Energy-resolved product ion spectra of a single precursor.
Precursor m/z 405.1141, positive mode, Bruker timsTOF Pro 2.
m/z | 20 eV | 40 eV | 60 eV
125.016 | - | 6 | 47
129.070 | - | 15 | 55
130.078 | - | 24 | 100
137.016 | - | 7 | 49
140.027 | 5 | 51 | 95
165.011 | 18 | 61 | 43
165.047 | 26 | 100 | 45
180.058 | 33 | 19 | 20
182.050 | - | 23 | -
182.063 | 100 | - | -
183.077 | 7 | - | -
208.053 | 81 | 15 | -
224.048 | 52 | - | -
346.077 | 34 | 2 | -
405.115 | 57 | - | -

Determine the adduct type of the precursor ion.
[M+H]+
Label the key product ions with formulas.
346.077 C19H18Cl2NO+, 224.048 C11H11ClNO2+, 208.053 C11H11ClNO+, 180.058 C10H11ClN+, 165.047 C10H10Cl+, 165.011 C9H6ClO+, 140.027 C7H7ClN+, 137.016 C8H6Cl+
Which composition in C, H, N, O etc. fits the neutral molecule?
C21H22Cl2N2O2
SMILES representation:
CC(=O)NC(CC(=O)N1CCCC1c1ccc(Cl)cc1)c1ccc(Cl)cc1
